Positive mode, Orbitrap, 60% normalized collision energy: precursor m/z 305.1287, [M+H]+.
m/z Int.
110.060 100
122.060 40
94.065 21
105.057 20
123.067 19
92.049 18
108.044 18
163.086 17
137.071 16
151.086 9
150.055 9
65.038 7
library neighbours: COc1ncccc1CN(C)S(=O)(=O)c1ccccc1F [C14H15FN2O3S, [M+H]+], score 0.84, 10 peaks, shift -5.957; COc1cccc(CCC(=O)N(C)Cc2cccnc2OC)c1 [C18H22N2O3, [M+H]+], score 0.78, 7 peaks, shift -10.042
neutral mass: 304.1223
formula: C16H17FN2O3
fragments: 163.086 C9H11N2O+; 123.067 C7H9NO+; 122.060 C7H8NO+; 110.060 C6H8NO+; 108.044 C6H6NO+; 105.057 C7H7N+; 94.065 C6H8N+; 92.049 C6H6N+
name: 2-(4-FLUOROPHENOXY)-N-[(2-METHOXYPYRIDIN-3-YL)METHYL]-N-METHYLACETAMIDE
smiles: n1cccc(CN(C)C(=O)COc2ccc(F)cc2)c1OC
